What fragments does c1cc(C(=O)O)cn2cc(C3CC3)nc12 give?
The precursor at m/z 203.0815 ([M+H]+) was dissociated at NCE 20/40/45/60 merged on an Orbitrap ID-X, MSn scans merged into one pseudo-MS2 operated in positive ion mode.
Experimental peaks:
major (>30%): 110.047 / 149.035 / 157.076 / 159.092 / 175.050 / 175.087 / 203.081
